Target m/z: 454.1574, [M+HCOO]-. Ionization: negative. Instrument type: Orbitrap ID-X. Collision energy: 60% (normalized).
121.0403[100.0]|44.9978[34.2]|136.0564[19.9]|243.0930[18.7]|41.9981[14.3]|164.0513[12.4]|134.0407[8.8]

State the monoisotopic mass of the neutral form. 409.1602. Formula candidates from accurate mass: C14H27ClF3N3O5 (+0.2 ppm), C23H21F2N3O2 (-2.4 ppm), C11H29Cl2N7O5 (-3.7 ppm); 72 CHNOPSFCl formulas within 5 ppm. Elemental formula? C23H21F2N3O2. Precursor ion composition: C24H22F2N3O4-. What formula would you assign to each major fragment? 136.0564 C8H7FN-; 121.0403 C6H5N2O-; 41.9981 CNO-. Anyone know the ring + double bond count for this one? 14. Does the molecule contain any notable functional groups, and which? amide, benzene ring, pyridine, aryl fluoride. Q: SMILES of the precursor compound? Cc1cc(CNC(=O)c2cncc(C(=O)NCc3ccc(F)c(C)c3)c2)ccc1F.
